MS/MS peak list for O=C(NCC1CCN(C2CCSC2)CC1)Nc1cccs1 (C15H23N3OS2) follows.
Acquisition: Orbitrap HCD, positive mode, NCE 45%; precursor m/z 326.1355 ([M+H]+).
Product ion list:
strong (>30%): 87.026 [C4H7S+]
medium (5-30%): 141.102 [C7H13N2O+] 184.115 [C10H18NS+] 227.121 [C11H19N2OS+]
weak (<5%): 44.979 [CHS+] 85.011 [C4H5S+] 98.096 [C6H12N+] 100.021 [C4H6NS+] 326.136 [C15H24N3OS2+]
